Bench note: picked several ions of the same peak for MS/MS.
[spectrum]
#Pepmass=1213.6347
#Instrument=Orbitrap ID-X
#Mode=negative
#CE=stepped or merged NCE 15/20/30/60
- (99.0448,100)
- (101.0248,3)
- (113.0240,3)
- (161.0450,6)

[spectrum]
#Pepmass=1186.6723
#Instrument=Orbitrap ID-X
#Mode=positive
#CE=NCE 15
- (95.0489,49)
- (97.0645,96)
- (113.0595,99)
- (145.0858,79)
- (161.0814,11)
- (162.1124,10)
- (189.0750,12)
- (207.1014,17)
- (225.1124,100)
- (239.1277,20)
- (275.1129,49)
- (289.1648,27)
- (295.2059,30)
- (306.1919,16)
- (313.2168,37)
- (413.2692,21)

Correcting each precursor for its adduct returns 1168.6365 from 1213.6347 as [M+HCOO]-, 1168.6385 from 1186.6723 as [M+NH4]+.
- Neutral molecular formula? C60H96O22
- Can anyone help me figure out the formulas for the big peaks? from the [M+HCOO]- precursor, 161.0450 C6H9O5-; 113.0240 C5H5O3-; 99.0448 C5H7O2-
- Which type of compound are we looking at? Steroids and steroid derivatives
- To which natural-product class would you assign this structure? Terpenoids; Steroids
- Top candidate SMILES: CC=C(C)C(=O)OC1CC2C(CC=C3CC(OC4CC(OC)C(OC5CC(OC)C(OC6CC(OC)C(OC7CC(OC)C(OC8OC(CO)C(O)C(O)C8O)C(C)O7)C(C)O6)C(C)O5)C(C)O4)CCC32C)C2(O)CCC(C(C)=O)C12C
